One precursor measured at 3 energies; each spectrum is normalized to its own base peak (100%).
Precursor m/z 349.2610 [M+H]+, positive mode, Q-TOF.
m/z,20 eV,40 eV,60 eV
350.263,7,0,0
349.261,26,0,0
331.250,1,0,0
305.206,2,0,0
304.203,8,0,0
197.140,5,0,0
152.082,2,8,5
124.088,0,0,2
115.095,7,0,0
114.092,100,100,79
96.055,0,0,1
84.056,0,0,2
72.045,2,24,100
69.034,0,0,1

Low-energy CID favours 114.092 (C6H12NO+), whereas high-energy CID favours 72.045 (C3H6NO+).
1. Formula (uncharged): C19H32N4O2
2. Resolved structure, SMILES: CC(C)C1CCC(C(=O)Nc2ccn(CCCC(=O)N(C)C)n2)CC1
3. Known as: (1r,4r)-N-{1-[3-(dimethylcarbamoyl)propyl]-1H-pyrazol-3-yl}-4-(propan-2-yl)cyclohexane-1-carboxamide
